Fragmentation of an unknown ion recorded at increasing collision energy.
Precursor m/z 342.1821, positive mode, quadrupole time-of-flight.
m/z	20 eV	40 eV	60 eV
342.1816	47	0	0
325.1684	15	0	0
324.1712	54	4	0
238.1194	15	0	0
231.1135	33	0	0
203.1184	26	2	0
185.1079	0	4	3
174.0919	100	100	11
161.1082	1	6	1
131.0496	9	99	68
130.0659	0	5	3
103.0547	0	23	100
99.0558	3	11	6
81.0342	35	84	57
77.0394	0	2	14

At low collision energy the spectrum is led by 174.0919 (C11H12NO+); at high energy, 103.0547 (C8H7+) takes over.
Ion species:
[M+H]+
Assign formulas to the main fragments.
324.1712 C19H22N3O2+, 238.1194 C11H16N3O3+, 231.1135 C13H15N2O2+, 203.1184 C12H15N2O+, 174.0919 C11H12NO+, 131.0496 C9H7O+, 103.0547 C8H7+, 99.0558 C4H7N2O+
Formula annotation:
C19H23N3O3
Identity:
N-[(furan-2-yl)methyl]-N-methyl-2-(5-oxo-7-phenyl-1,4-diazepan-1-yl)acetamide
Q: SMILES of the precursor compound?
CN(Cc1ccco1)C(=O)CN1CCNC(=O)CC1c1ccccc1
